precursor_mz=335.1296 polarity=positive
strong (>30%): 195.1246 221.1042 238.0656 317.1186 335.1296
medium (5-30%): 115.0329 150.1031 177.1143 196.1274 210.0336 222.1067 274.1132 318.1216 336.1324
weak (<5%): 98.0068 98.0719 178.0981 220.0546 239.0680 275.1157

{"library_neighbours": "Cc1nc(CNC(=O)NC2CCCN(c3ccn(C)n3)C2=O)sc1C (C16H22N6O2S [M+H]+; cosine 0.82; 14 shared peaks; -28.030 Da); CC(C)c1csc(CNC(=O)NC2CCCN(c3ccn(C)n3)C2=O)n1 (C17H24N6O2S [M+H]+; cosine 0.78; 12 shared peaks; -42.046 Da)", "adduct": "[M+H]+", "neutral_mass": "334.1212", "candidate_formulas": "C14H18N6O2S (+3.4 ppm), C12H21F3O7 (-4.8 ppm), C13H19F5O4 (+5.9 ppm); 73 CHNOPSFCl formulas within 10 ppm", "formula": "C14H18N6O2S", "name": "1-[1-(1-methyl-1H-pyrazol-3-yl)-2-oxopiperidin-3-yl]-3-[(1,3-thiazol-2-yl)methyl]urea", "smiles": "Cn1ccc(N2CCCC(NC(=O)NCc3nccs3)C2=O)n1", "instrument": "Bruker timsTOF Pro 2", "collision_energy": "20 eV", "ccs": "167.1"}
